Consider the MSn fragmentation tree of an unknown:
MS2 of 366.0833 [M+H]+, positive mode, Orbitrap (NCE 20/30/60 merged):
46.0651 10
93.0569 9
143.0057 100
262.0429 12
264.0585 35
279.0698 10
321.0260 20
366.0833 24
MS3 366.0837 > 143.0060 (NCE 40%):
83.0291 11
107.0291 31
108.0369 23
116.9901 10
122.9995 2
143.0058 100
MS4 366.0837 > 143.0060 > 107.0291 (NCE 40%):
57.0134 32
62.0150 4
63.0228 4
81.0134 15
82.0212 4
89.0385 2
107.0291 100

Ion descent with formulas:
C17H18ClFN3OS+ -(C10H13N3OS)-> C7H5ClF+ -(ClH)-> C7H4F+
State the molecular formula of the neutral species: C17H17ClFN3OS
What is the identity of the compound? 3-[(2-chloro-6-fluorobenzyl)oxy]benzaldehyde N-ethylthiosemicarbazone
Identify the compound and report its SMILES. CCNC(=S)NN=Cc1cccc(OCc2c(F)cccc2Cl)c1
